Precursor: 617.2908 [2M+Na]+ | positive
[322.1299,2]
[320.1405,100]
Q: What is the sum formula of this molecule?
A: C14H23N3O2S
Q: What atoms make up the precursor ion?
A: C28H46N6NaO4S2+
Q: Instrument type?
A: Bruker timsTOF Pro 2
Q: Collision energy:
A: 20 eV
Q: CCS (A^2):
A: 255.5
